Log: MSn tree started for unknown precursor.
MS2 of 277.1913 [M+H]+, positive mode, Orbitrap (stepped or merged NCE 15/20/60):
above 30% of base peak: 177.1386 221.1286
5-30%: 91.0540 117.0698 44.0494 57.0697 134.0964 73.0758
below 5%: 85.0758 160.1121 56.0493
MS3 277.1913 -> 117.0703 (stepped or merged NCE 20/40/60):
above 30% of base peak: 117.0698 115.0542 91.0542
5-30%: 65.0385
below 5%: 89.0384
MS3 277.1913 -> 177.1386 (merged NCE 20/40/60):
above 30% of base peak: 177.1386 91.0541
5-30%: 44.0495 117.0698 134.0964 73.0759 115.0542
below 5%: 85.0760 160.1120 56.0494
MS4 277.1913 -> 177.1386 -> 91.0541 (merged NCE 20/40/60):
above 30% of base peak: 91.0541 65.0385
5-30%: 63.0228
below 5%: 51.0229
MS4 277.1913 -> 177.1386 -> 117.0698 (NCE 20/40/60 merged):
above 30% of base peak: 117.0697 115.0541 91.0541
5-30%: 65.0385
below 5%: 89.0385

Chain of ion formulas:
C16H25N2O2+ -(C7H16N2O2)-> C9H9+
C16H25N2O2+ -(C5H8O2)-> C11H17N2+ -(C4H10N2)-> C7H7+
C16H25N2O2+ -(C5H8O2)-> C11H17N2+ -(C2H8N2)-> C9H9+
{"formula": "C16H24N2O2", "smiles": "CC(C)(C)OC(=O)N1CCNC(Cc2ccccc2)C1", "name": "1-BOC-3-BENZYLPIPERAZINE"}
